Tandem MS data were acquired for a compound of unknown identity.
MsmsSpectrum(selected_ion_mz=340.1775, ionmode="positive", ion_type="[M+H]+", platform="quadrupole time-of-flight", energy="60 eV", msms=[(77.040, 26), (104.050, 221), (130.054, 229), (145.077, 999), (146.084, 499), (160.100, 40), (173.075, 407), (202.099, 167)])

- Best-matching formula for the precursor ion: C18H22N5O2+
- Top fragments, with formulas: 146.084 C9H10N2+, 145.077 C9H9N2+, 130.054 C8H6N2+
- Give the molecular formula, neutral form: C18H21N5O2
- Anyone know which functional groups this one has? amide, benzene ring, piperidine, imidazole
- Annotation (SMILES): Cc1noc(C2CCN(C(=O)c3ccc4c(c3)nc(C)n4C)CC2)n1
